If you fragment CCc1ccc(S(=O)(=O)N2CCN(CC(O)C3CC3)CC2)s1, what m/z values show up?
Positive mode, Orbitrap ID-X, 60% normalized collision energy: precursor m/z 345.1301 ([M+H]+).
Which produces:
>30%: m/z 44.0493 [C2H6N+]	56.0492 [C3H6N+]	58.0648 [C3H8N+]	67.0538 [C5H7+]	82.0647 [C5H8N+]	94.0647 [C6H8N+]	95.0725 [C6H9N+]	96.0803 [C6H10N+]	97.0756 [C5H9N2+]	99.0912 [C5H11N2+]	107.0725 [C7H9N+]	108.0804 [C7H10N+]	110.0960 [C7H12N+]
5-30%: m/z 85.0756 [C4H9N2+]	106.0647 [C7H8N+]	151.1226 [C9H15N2+]
